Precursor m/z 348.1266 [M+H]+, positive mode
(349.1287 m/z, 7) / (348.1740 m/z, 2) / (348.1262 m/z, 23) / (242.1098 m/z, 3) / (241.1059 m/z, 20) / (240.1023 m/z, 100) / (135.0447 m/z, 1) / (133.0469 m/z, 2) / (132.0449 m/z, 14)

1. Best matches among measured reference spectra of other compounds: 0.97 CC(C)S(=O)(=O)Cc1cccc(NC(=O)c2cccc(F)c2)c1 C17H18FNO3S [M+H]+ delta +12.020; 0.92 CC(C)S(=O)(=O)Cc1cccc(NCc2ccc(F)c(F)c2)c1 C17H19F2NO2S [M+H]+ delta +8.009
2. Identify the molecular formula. C18H21NO4S
3. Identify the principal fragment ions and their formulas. 240.1023 C15H14NO2+; 132.0449 C8H6NO+
4. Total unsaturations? 9
5. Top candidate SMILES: COc1ccc(C(=O)Nc2cccc(CS(=O)(=O)C(C)C)c2)cc1
6. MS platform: Bruker timsTOF Pro 2
7. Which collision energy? 20 eV
8. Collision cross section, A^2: 183.2
